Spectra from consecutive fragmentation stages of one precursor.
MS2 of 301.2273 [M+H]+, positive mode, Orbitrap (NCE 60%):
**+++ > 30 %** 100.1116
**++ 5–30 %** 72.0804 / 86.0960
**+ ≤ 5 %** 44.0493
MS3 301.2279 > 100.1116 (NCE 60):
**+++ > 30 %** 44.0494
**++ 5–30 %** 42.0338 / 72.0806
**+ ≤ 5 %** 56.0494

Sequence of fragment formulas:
C19H29N2O+ -(C13H15NO)-> C6H14N+
Question: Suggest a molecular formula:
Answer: C19H28N2O
Question: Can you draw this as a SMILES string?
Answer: CCN(CC)C(C)C(=O)Nc1c2c(cc3c1CCC3)CCC2
